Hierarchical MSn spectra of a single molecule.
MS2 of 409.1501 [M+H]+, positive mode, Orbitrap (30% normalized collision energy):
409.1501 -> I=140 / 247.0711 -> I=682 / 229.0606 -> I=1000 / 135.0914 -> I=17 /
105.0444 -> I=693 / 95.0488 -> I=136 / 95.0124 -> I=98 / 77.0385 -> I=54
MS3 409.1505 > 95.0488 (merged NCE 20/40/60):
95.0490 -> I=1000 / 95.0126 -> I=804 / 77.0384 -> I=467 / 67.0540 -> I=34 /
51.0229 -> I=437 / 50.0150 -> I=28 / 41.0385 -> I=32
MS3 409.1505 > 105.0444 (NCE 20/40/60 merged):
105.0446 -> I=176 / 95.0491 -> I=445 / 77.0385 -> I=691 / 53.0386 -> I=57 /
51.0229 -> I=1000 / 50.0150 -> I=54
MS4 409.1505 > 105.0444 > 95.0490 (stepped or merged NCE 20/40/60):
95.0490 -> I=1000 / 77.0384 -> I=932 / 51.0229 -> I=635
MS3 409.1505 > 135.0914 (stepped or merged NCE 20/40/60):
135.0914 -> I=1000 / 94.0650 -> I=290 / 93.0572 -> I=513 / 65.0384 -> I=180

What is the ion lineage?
C21H21N4O5+ -(C15H16N2O5)-> C6H5N2+
C21H21N4O5+ -(C13H10N2O5)-> C8H11N2+
Chemical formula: C21H20N4O5
Any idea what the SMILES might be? O=c1cc(OC)c(C(=O)N2CCN(C(=O)c3ccco3)CC2)nn1-c1ccccc1
